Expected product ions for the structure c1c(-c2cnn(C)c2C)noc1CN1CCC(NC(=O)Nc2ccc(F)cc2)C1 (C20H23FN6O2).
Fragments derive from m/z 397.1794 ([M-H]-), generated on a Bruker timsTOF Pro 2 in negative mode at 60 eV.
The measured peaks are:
90.034: 156 [C6H4N-]
110.042: 1000 [C6H5FN-]
302.108: 26
